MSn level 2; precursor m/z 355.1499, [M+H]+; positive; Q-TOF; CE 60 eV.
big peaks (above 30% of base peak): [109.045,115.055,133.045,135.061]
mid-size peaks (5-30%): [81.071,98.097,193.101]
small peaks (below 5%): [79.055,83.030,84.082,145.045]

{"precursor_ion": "C17H24FN2O3S+", "formula": "C17H23FN2O3S", "smiles": "CS(=O)(=O)NCC1CCCCN1C(=O)CC=Cc1ccc(F)cc1"}
